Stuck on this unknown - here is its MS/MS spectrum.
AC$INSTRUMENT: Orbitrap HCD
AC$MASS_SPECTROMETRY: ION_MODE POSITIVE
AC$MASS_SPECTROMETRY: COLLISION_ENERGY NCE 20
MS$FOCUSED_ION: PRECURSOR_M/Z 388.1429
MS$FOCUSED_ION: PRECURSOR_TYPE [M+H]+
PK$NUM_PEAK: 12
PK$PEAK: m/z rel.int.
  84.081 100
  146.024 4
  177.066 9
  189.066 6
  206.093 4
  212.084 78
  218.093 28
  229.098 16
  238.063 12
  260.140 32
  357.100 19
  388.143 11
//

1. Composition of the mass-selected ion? C20H23ClN3O3+
2. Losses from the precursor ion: CH5N (methylamine) to 357.100
3. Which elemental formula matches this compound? C20H22ClN3O3
4. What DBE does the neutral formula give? 11
5. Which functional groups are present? amide; urea; benzene ring; piperidine; aryl chloride
6. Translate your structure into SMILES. CNC(=O)c1cccc(NC(=O)N2CCC(Oc3ccccc3Cl)CC2)c1
